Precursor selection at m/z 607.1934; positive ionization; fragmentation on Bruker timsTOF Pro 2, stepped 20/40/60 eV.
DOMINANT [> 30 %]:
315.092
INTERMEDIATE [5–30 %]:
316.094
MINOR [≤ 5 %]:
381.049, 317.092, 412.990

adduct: [2M+Na]+
neutral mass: 292.1023
formula: C15H14F2N2O2
